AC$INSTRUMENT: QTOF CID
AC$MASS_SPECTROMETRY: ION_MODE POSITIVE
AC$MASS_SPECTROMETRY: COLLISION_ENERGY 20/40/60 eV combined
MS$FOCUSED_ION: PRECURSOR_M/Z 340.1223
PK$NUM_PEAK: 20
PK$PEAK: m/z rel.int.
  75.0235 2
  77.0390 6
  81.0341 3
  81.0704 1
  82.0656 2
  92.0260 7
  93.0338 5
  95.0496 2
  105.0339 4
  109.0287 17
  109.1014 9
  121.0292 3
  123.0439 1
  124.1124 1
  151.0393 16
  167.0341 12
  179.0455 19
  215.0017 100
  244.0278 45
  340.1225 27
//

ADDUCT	[M+H]+
FORMULA	C16H21NO5S
FRAGMENTS	244.0278 C9H10NO5S+, 215.0017 C8H7O5S+, 151.0393 C8H7O3+
SMILES	O=C(O)COc1ccc(S(=O)(=O)N2CCC3CCCCC32)cc1
